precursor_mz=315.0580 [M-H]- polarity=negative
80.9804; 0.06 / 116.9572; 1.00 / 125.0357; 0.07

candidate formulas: C13H17ClN2O3S (+1.4 ppm), C16H10F2N2O3 (-2.1 ppm), C17H14FO3P (-3.7 ppm); 43 CHNOPSFCl formulas within 5 ppm
formula: C13H17ClN2O3S
fragments: 116.9572 C4H2ClS-; 80.9804 C4HS-
smiles: COC(=O)N1CCC(CNC(=O)c2ccc(Cl)s2)CC1
instrument: Orbitrap ID-X
collision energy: NCE 30
